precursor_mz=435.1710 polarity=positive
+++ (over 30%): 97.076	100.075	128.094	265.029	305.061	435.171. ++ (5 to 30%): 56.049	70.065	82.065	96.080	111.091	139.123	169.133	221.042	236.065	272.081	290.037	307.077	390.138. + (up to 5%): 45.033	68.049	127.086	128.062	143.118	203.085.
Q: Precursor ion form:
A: [M+H]+
Q: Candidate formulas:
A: C23H25F3N2OS (-0.6 ppm), C15H29F3N4O3S2 (+0.9 ppm), C18H37ClFO2PS2 (-1.8 ppm), C21H30F3O2PS (-4.4 ppm); 103 CHNOPSFCl formulas within 5 ppm
Q: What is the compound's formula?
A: C23H25F3N2OS
Q: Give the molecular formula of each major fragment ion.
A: 305.061 C17H12F3S+, 100.075 C5H10NO+, 97.076 C5H9N2+
Q: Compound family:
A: Benzothiopyrans / 1-benzothiopyrans
Q: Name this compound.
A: Flupenthixol
Q: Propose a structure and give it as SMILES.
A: OCCN1CCN(CCC=C2c3ccccc3Sc3ccc(C(F)(F)F)cc32)CC1
Q: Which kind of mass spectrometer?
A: Orbitrap ID-X
Q: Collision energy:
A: stepped or merged NCE 20/45/60
